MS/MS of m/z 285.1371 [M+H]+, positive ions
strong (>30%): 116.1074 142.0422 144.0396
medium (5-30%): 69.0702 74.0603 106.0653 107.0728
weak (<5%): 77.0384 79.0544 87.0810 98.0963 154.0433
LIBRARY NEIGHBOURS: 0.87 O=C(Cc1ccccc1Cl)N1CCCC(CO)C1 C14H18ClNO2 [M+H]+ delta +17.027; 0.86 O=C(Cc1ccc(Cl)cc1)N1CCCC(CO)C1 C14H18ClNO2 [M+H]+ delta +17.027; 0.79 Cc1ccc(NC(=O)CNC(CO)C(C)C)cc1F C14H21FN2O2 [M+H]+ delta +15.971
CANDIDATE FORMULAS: C7H21ClN8S (-0.1 ppm), C11H22ClFN2O3 (-1.7 ppm), C14H21ClN2O2 (+2.4 ppm), C20H16N2 (-5.4 ppm), C15H16N4O2 (+8.8 ppm); 26 CHNOPSFCl formulas within 10 ppm
FORMULA: C14H21ClN2O2
FRAGMENTS: 142.0422 C7H9ClN+; 116.1074 C6H14NO+; 69.0702 C5H9+
RDBE: 5
GROUPS: amide, alcohol, secondary amine, benzene ring, aryl chloride
SMILES: N(C(=O)CNC(CO)C(C)C)c1c(C)cccc1Cl
INSTRUMENT: Bruker timsTOF Pro 2
COLLISION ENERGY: 40 eV
CCS: 165.9
